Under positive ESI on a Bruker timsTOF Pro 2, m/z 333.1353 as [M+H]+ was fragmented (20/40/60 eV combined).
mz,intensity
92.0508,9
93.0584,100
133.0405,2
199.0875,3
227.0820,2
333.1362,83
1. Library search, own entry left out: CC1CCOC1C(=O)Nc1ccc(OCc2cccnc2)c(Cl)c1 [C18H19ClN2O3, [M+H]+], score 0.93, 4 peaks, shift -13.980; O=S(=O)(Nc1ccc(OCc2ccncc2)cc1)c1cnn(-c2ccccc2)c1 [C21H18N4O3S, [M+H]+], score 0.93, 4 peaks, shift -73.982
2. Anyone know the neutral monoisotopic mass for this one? 332.1273
3. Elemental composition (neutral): C19H16N4O2
4. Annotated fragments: 199.0875 C12H11N2O+, 93.0584 C6H7N+, 92.0508 C6H6N+
5. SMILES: c1(COc2cccc(NC(=O)c3cc(C#N)cn3C)c2)ccncc1
